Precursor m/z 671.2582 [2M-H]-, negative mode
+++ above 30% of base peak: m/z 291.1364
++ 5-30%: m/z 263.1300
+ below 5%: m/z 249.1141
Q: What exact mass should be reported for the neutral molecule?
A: 336.1335
Q: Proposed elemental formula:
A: C17H16N6O2
Q: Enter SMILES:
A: Cc1c(C(=O)O)nnn1-c1cccc2c1CCN(c1cnccn1)C2
Q: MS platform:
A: Bruker timsTOF Pro 2
Q: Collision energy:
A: 20 eV
Q: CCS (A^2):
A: 255.3
